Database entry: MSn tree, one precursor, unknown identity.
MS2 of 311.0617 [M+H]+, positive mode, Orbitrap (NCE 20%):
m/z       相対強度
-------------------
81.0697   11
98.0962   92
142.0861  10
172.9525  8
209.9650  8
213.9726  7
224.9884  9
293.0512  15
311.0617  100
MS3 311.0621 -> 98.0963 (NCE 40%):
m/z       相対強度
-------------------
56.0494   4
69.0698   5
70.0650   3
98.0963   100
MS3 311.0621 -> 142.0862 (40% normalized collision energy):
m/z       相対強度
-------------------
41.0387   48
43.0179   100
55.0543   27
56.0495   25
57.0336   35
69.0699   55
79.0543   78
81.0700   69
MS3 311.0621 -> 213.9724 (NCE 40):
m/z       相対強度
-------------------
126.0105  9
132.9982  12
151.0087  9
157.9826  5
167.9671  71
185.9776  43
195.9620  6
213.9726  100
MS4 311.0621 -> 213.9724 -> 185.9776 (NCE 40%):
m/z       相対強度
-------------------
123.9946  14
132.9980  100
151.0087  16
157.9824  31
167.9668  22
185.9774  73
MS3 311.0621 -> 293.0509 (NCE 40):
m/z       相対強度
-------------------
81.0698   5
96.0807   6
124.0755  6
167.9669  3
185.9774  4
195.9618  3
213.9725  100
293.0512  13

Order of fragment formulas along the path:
C14H16ClN2O2S+ -(C8H4ClNO2S)-> C6H12N+
C14H16ClN2O2S+ -(C7H4ClNS)-> C7H12NO2+
C14H16ClN2O2S+ -(H2O)-> C14H14ClN2OS+
FORMULA	C14H15ClN2O2S
SMILES	O=C(c1nc2cc(Cl)ccc2s1)N1CCC(CO)CC1
NAME	[1-(5-chloro-1,3-benzothiazole-2-carbonyl)piperidin-4-yl]methanol
